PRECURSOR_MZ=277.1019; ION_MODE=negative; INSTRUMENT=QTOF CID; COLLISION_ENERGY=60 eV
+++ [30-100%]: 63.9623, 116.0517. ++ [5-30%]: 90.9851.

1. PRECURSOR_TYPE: [M-H]-
2. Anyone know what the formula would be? C14H18N2O2S
3. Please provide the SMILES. N#Cc1ccccc1CS(=O)(=O)NC1CCCCC1
